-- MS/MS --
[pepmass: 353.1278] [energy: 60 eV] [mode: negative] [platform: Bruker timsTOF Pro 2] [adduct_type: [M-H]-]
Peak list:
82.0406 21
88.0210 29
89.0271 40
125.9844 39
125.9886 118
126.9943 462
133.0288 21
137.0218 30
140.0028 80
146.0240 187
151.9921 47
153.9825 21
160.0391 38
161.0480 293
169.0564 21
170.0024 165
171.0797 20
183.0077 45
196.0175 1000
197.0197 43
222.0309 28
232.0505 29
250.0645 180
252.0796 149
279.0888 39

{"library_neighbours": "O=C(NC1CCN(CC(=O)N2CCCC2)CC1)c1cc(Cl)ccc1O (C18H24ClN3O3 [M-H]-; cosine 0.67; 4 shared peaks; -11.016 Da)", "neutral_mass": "354.1346", "formula": "C17H23ClN2O4", "fragments": "252.0796 C13H15ClNO2-, 250.0645 C13H13ClNO2-, 196.0175 C9H7ClNO2-, 170.0024 C7H5ClNO2-, 146.0240 C8H4NO2-, 140.0028 C7H5ClO-, 126.9943 C6H4ClO-, 125.9886 C6H3ClO-", "groups": "carboxylic acid; amide; methoxy; tertiary amine; benzene ring; aryl chloride", "smiles": "COc1cc(Cl)ccc1C(=O)N1CCCC(N(C)CC(=O)O)CC1"}
